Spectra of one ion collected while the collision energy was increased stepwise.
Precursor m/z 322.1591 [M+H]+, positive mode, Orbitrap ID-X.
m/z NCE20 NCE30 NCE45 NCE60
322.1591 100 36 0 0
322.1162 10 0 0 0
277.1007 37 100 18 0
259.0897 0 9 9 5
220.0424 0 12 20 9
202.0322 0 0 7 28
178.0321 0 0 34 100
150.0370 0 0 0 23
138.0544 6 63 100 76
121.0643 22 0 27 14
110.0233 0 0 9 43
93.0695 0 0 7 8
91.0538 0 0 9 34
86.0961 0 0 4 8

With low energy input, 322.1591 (C16H24N3O2S+) is the prominent product ion; with high energy input, 178.0321 (C9H8NOS+) is.
FORMULA	C16H23N3O2S
SMILES	c1c(C)ccc2c1NC(=O)C(CC(=O)NCCCN(C)C)S2
